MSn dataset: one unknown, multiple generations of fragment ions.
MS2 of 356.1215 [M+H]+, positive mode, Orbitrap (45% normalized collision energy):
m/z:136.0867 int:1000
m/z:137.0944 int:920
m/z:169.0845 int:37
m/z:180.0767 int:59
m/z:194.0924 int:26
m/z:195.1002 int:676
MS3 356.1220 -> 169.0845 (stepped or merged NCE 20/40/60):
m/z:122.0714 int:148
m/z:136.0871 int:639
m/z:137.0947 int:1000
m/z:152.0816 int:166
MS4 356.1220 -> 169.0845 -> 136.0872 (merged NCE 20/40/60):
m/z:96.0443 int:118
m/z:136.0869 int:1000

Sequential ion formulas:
C16H17F3N3O3+ -(C9H6F3O)-> C7H11N3O2+ -(HO2)-> C7H10N3+
- State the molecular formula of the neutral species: C16H16F3N3O3
- Propose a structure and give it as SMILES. COC(=O)C1CCc2nnc(COc3cccc(C(F)(F)F)c3)n2C1
